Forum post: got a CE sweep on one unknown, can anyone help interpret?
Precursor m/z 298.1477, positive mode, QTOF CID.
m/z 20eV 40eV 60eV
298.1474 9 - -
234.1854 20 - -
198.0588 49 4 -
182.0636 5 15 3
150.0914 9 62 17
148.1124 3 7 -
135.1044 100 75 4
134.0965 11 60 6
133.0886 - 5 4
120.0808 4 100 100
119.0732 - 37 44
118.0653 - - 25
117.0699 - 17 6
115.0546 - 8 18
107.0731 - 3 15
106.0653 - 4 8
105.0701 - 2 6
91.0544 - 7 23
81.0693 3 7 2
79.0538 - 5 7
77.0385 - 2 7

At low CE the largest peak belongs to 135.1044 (C9H13N+); by high CE, 120.0808 (C8H10N+) is largest.
Question: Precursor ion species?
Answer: [M+H]+
Question: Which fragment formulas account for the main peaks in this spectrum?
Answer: 198.0588 C9H12NO2S+, 182.0636 C9H12NOS+, 135.1044 C9H13N+, 134.0965 C9H12N+, 120.0808 C8H10N+, 119.0732 C8H9N+, 118.0653 C8H8N+, 117.0699 C9H9+
Question: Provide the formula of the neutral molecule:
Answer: C15H23NO3S
Question: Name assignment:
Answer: N-(2-ethyl-6-methylphenyl)-1-(oxan-2-yl)methanesulfonamide
Question: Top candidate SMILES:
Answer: CCc1cccc(C)c1NS(=O)(=O)CC1CCCCO1
